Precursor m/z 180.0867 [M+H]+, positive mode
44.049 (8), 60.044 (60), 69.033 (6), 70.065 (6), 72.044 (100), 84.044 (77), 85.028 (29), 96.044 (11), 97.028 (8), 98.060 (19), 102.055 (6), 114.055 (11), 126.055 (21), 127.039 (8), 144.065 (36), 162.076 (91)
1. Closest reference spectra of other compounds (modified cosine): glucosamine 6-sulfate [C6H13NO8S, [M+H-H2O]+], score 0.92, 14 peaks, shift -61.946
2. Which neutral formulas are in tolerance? C6H13NO5 (+0.3 ppm), C7H17NS2 (-4.6 ppm)
3. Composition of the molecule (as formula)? C6H13NO5
4. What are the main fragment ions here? 162.076 C6H12NO4+, 144.065 C6H10NO3+, 84.044 C4H6NO+, 72.044 C3H6NO+, 60.044 C2H6NO+
5. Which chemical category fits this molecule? Organic oxygen compounds > Organooxygen compounds > Carbohydrates and carbohydrate conjugates
6. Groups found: aldehyde; alcohol; primary amine
7. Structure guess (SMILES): NC(C=O)C(O)C(O)C(O)CO
8. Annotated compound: (2R,3R,4S,5R)-2-amino-3,4,5,6-tetrahydroxyhexanal
9. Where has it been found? Escherichia coli
10. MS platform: Orbitrap ID-X
11. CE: 20% (normalized)
